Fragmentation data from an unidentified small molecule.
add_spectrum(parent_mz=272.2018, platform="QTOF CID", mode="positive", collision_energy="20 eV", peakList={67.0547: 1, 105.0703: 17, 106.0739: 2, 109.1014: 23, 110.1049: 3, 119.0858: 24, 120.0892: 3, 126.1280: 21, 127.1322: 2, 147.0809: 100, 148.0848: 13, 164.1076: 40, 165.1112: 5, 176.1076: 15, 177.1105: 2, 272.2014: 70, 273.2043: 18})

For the [M+H-H2O]+ case the neutral comes to 272.2018 + 17.0033 = 289.2051 Da.
Searched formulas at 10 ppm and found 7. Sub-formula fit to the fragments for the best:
C15H28FNO3 -0.8 ppm, 16%
C18H27NO2 +3.1 ppm, 84%
C11H24FN7O +8.5 ppm, 30%
C15H31NO2S -8.5 ppm, 16%
Record: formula C18H27NO2; mass accuracy +3.1 ppm; RDBE 6; chosen by fragment support.
Assigned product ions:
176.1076 C11H14NO+, loss of C7H12
164.1076 C10H14NO+, loss of C8H12
147.0809 C10H11O+, loss of C8H15N
126.1280 C8H16N+, loss of C10H10O
119.0858 C9H11+, loss of C9H15NO
109.1014 C8H13+, loss of C10H13NO
105.0703 C8H9+, loss of C10H17NO
Substructure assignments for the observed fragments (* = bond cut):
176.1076 *CNC(=O)CCc1ccc(C)cc1
164.1076 *NC(=O)CCc1ccc(C)cc1
147.0809 *C(=O)CCc1ccc(C)cc1
126.1280 *NCC1(C)CCCCC1*
These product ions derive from Cc1ccc(CCC(=O)NCC2(C)CCCCC2O)cc1, molecular formula C18H27NO2.
Remember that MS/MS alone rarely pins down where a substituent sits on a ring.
